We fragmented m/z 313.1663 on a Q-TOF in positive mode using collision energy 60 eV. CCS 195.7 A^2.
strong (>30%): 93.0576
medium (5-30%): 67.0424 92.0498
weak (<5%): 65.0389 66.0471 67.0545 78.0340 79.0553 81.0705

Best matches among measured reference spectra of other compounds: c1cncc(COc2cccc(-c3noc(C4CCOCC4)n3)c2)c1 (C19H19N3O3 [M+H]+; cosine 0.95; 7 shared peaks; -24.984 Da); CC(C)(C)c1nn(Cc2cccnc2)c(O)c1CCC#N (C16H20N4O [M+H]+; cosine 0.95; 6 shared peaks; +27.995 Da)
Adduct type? [M+H]+
Elemental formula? C17H20N4O2
Composition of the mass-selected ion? C17H21N4O2+
Peak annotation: 93.0576 C6H7N+; 92.0498 C6H6N+; 78.0340 C5H4N+; 66.0471 C5H6+
Compound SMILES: O=C(OCC1CC2CCC1C2)c1cn(Cc2cccnc2)nn1
